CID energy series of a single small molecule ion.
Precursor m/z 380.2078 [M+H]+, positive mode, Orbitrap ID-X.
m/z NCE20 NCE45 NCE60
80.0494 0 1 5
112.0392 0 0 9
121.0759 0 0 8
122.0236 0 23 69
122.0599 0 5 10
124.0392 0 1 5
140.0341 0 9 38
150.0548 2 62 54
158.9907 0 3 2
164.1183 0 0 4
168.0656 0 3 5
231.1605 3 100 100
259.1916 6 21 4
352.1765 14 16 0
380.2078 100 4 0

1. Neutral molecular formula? C21H25N5O2
2. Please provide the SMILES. CCOc1ncccc1C(=O)N1CC2CN(c3ccc(C4CC4)nn3)CC2C1
